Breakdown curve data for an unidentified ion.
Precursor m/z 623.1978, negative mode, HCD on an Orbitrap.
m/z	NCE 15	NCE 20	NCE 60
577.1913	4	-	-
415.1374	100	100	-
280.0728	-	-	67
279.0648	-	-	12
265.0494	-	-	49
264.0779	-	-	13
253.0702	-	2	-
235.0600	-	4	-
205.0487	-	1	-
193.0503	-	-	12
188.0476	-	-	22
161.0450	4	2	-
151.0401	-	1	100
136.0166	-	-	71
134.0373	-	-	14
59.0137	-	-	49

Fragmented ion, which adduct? [M+HCOO]-
Provide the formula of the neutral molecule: C28H34O13
Chemical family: Lignans, neolignans and related compounds / Lignan glycosides
Identify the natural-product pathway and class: Shikimates and Phenylpropanoids > Lignans
Q: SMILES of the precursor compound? O(C)c1cc(C2OCC3(OC(C)=O)C(c4ccc(OC5OC(CO)C(O)C(O)C5O)c(OC)c4)OCC23)ccc1O
Which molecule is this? 8-Hydroxypinoresinol-acetat
Most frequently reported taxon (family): Oleaceae
